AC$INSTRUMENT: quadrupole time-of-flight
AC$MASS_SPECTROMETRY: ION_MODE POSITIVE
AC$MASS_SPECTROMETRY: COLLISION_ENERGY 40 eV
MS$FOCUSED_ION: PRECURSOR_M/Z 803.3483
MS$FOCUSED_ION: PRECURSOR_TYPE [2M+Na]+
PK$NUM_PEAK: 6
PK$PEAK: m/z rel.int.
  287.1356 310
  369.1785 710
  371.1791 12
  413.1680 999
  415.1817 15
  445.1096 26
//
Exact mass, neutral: 390.1791. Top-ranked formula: C20H26N2O6. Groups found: carboxylic acid; amide; methoxy; benzene ring; piperidine. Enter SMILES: COc1ccc(C(=O)N2CCC(NC(=O)C3(C(=O)O)CCC3)CC2)c(OC)c1.
